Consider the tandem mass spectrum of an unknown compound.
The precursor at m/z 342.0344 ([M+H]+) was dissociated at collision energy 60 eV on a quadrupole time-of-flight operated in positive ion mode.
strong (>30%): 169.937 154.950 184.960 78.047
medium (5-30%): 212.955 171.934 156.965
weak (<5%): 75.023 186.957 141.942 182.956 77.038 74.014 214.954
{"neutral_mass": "341.0263", "precursor_ion": "C14H17BrNO4+", "formula": "C14H16BrNO4", "smiles": "COc1ccc(Br)c(C(=O)N2CCC(C)(C(=O)O)C2)c1"}
